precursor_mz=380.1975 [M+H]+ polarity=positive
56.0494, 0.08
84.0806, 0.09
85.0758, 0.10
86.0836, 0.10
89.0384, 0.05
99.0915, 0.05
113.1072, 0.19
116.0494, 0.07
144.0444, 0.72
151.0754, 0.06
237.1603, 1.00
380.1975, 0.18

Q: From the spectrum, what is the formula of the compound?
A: C22H25N3O3
Q: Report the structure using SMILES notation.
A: COc1ccc(OCCN2CCN(C(=O)c3cc4ccccc4[nH]3)CC2)cc1
Q: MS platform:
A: Orbitrap ID-X
Q: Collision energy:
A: stepped or merged NCE 20/30/60
